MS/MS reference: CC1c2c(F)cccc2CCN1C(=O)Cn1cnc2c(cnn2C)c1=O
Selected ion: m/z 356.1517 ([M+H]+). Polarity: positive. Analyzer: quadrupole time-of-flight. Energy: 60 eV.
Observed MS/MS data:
- 133.0514 (Intensität 1.00)
- 163.0622 (Intensität 0.25)
- 134.0357 (Intensität 0.13)
- 109.0447 (Intensität 0.07)
- 147.0604 (Intensität 0.06)
- 135.0617 (Intensität 0.06)
- 149.0758 (Intensität 0.06)
- 136.0506 (Intensität 0.05)
